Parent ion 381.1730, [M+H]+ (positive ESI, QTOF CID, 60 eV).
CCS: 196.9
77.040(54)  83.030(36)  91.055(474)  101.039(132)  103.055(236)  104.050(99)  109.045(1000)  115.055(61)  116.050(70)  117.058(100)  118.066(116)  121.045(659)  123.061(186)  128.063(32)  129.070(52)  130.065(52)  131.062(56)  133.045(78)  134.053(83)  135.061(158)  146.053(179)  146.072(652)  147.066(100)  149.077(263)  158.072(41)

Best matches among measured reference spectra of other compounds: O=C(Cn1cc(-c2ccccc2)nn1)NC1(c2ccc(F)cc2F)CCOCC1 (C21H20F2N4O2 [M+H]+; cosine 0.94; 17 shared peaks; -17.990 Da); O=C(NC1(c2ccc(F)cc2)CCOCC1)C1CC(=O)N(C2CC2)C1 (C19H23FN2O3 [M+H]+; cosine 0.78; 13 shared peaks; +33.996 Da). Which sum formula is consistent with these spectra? C21H21FN4O2. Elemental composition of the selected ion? C21H22FN4O2+. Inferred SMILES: O=C(Cn1cc(-c2ccccc2)nn1)NC1(c2ccc(F)cc2)CCOCC1.
